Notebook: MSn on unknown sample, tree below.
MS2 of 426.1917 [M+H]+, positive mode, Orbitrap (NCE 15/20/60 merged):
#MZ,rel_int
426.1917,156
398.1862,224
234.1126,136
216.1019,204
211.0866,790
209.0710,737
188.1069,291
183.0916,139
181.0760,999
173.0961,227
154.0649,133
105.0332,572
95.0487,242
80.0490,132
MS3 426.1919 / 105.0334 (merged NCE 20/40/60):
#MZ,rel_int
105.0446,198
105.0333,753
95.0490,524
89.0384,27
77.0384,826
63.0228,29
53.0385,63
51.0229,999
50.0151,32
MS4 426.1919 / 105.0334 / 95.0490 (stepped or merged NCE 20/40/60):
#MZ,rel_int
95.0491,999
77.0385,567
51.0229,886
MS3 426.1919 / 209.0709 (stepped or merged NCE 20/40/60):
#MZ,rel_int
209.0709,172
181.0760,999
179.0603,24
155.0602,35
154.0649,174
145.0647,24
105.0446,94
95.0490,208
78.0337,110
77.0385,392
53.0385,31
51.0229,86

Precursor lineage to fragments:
C25H24N5O2+, minus C18H19N5O gives C7H5O+
formula	C25H23N5O2
smiles	O=C(c1ccccc1)C1CCN(C(=O)c2nnn(-c3ccccc3)c2-n2cccc2)CC1
